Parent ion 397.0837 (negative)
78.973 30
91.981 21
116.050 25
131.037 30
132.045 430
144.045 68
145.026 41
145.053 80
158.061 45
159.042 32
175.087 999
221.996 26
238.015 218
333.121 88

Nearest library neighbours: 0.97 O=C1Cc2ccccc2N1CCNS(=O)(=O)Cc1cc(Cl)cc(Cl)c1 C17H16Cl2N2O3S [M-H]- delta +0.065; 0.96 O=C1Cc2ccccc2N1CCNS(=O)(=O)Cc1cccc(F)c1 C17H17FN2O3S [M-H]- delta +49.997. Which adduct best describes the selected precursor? [M-H]-. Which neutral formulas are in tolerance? C18H17F3N2O3S (-0.6 ppm), C14H16FN6O5P (+1.5 ppm), C11H21ClF2N2O9 (+1.5 ppm), C13H13ClF2N10O (-5.2 ppm), C19H16FN4O3P (-8.6 ppm); 220 CHNOPSFCl formulas within 10 ppm. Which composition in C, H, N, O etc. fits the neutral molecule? C18H17F3N2O3S. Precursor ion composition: C18H16F3N2O3S-. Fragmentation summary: 238.015 C8H7F3NO2S-; 175.087 C10H11N2O-; 132.045 C8H6NO-. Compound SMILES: O=C1Cc2ccccc2N1CCNS(=O)(=O)Cc1cccc(C(F)(F)F)c1. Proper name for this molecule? N-[2-(2-oxo-2,3-dihydro-1H-indol-1-yl)ethyl]-1-[3-(trifluoromethyl)phenyl]methanesulfonamide. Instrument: Bruker timsTOF Pro 2. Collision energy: 40 eV. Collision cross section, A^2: 178.3.
